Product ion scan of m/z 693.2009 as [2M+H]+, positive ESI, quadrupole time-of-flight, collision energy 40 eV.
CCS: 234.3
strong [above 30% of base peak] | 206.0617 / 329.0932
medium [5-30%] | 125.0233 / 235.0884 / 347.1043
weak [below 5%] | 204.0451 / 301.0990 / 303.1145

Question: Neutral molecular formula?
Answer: C17H15FN2O5
Question: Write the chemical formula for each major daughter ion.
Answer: 347.1043 C17H16FN2O5+, 329.0932 C17H14FN2O4+, 206.0617 C11H9FNO2+
Question: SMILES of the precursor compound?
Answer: c1cc(F)c(C(=O)NCc2ccc(C(=O)O)o2)cc1N1CCCC1=O
